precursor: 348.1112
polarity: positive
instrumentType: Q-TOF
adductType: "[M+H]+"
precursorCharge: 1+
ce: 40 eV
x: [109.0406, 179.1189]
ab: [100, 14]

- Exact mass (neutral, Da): 347.1028
- Anyone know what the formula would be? C13H16F3N5OS
- formula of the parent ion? C13H17F3N5OS+
- Candidate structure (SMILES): CCC(CC)n1nc(C(=O)Nc2nnc(C(F)(F)F)s2)cc1C
